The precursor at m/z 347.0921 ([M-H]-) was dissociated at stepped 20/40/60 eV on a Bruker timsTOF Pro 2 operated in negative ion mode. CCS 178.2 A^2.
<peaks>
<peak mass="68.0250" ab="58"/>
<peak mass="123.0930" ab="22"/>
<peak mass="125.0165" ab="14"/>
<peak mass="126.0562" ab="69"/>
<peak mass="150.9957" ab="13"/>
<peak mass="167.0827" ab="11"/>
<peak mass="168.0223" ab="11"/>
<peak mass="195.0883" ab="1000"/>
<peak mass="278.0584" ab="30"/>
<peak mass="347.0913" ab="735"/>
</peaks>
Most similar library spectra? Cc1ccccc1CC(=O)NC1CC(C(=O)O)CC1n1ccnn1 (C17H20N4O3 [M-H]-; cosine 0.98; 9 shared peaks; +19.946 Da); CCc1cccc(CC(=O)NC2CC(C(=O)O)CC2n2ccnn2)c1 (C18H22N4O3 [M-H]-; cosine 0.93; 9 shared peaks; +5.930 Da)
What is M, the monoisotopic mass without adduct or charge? 348.0989
Candidate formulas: C16H17ClN4O3 (+1.3 ppm), C14H19ClF2N4S (+1.9 ppm), C22H17FOS (+2.8 ppm), C19H15F3O3 (+5.9 ppm); 106 CHNOPSFCl formulas within 10 ppm
So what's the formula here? C16H17ClN4O3
Exercise: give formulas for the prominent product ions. 195.0883 C8H11N4O2-; 126.0562 C6H8NO2-; 68.0250 C2H2N3-
Functional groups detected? carboxylic acid, amide, benzene ring, aryl chloride
2D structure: O=C(Cc1ccc(Cl)cc1)NC1CC(C(=O)O)CC1n1ccnn1
